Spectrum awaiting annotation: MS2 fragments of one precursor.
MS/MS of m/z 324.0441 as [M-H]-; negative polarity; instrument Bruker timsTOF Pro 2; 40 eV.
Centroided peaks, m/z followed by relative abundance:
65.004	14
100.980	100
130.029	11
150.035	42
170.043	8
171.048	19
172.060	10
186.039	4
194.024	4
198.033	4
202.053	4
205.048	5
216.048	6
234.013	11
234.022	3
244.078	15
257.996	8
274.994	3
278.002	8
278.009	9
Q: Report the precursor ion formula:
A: C15H12ClFNO4-
Q: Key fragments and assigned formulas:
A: 244.078 C14H11FNO2-; 100.980 C4H2ClO-; 65.004 C4HO-
Q: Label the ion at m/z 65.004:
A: C4HO-
Q: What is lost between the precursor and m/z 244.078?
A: CHClO2
Q: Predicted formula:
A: C15H13ClFNO4
Q: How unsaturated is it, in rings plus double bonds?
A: 9
Q: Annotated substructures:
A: ester; amide; benzene ring; furan; aryl fluoride; aryl chloride
Q: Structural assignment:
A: CCOC(=O)c1ccc(F)c(C)c1NC(=O)c1ccoc1Cl
